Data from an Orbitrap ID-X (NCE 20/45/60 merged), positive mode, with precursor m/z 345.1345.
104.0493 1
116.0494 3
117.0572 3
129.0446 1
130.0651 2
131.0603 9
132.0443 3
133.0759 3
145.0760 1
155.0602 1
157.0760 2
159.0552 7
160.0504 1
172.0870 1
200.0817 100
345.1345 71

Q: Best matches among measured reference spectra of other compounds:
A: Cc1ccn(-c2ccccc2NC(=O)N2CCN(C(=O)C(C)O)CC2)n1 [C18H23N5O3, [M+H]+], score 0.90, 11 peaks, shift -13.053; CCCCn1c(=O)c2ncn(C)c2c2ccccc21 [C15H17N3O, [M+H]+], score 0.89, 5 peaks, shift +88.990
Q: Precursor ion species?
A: [M+H]+
Q: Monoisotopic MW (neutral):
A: 344.1273
Q: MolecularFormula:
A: C20H16N4O2
Q: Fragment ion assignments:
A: 200.0817 C11H10N3O+; 159.0552 C9H7N2O+
Q: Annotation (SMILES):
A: Cc1cc(NC(=O)c2cc(-c3ccccc3)on2)n(-c2ccccc2)n1
